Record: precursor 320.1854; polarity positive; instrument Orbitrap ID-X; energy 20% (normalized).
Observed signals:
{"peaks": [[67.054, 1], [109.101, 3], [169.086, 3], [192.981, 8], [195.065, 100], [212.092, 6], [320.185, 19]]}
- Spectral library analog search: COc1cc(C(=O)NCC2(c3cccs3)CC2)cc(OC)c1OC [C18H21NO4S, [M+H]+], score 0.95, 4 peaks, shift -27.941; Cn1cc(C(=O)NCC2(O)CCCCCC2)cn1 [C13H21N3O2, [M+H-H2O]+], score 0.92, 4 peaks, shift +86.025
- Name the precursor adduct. [M+H]+
- Monoisotopic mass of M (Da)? 319.1784
- Possible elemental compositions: C18H25NO4 (-0.7 ppm), C13H26ClN5O2 (+1.9 ppm), C12H26N5O3P (+2.5 ppm), C15H26FNO5 (-4.3 ppm); 13 CHNOPSFCl formulas within 5 ppm
- Deduce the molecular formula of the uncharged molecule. C18H25NO4
- Any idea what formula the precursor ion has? C18H26NO4+
- Fragment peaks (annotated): 212.092 C10H14NO4+; 195.065 C10H11O4+
- Key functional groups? amide, methoxy, benzene ring
- 2D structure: COc1cc(C(=O)NCCC2=CCCCC2)cc(OC)c1OC
- Name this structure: N-[2-(1-cyclohexen-1-yl)ethyl]-3,4,5-trimethoxybenzamide
